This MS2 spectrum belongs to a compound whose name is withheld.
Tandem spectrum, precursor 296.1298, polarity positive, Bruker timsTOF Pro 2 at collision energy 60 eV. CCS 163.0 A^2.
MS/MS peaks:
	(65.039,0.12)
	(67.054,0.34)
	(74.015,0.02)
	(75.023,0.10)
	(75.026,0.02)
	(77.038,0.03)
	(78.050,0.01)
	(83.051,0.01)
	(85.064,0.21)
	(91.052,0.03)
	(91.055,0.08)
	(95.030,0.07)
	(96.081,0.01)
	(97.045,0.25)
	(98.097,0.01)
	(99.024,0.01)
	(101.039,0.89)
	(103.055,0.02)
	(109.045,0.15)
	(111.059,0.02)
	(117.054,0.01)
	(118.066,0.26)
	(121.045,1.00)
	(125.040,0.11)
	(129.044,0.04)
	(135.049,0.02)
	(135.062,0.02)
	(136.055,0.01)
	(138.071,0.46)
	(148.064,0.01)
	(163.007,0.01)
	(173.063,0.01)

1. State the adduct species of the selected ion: [M+H]+
2. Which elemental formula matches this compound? C15H18FNO4
3. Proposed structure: O=C(NCC(C(=O)O)c1ccc(F)cc1)C1CCOCC1
4. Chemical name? 2-(4-fluorophenyl)-3-[(oxan-4-yl)formamido]propanoic acid
